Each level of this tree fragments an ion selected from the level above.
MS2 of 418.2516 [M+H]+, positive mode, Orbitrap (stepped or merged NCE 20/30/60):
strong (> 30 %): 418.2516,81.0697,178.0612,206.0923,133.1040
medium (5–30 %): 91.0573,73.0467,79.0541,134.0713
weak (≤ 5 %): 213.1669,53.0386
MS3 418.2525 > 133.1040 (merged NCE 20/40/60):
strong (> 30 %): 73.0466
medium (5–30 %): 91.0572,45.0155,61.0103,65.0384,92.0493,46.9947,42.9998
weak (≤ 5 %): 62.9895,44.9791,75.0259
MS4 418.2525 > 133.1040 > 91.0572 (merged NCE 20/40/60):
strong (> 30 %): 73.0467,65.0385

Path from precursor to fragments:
C22H36N3O3Si+ -(C16H19N3O2)-> C6H17OSi+ -(C3H6)-> C3H11OSi+
{"formula": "C22H35N3O3Si", "smiles": "CCOC(=O)c1ccc2c(c1)nc(N)n2C1CCC(O[Si](C)(C)C(C)(C)C)CC1"}
